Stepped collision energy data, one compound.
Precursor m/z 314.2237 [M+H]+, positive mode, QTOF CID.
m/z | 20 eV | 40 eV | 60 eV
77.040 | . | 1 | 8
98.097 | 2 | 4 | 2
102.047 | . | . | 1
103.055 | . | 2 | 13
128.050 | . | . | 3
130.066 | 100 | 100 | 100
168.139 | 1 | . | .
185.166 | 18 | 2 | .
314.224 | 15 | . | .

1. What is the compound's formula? C19H27N3O
2. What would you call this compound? N-[(1H-indol-4-yl)methyl]-1-[(oxolan-3-yl)methyl]piperidin-4-amine
3. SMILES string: c1cc(CNC2CCN(CC3CCOC3)CC2)c2cc[nH]c2c1
